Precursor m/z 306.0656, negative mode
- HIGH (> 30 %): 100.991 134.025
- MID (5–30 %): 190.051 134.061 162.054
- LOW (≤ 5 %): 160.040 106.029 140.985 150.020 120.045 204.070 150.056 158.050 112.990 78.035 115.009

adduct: [M-H]-
candidate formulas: C14H14ClN3O3 (+1.7 ppm), C11H21Cl2F2NS (-3.6 ppm), C11H18Cl2F3NO (+3.7 ppm), C12H19ClNO4P (-3.7 ppm), C9H15Cl2N7O (+4.4 ppm); 60 CHNOPSFCl formulas within 10 ppm
formula: C14H14ClN3O3
fragments: 190.051 C10H8NO3-; 134.025 C7H4NO2-; 100.991 C3H2ClN2-
rdbe: 9
smiles: O=C(Cn1cc(Cl)cn1)Nc1ccc2c(c1)OCCCO2
instrument: Bruker timsTOF Pro 2
collision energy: 40 eV
ccs: 174.8
